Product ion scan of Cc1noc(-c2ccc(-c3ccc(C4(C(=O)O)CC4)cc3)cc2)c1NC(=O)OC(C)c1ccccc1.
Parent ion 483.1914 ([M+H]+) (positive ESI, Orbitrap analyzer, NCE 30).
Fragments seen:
Abundant, > 30 % | 105.0697 [C8H9+]
Less abundant, 5–30 % | 265.0868,290.1187 [C19H16NO2+],307.1455 [C19H19N2O2+],335.1402 [C20H19N2O3+]
Low abundance, ≤ 5 % | 244.1127 [C18H14N+],318.1136 [C20H16NO3+]
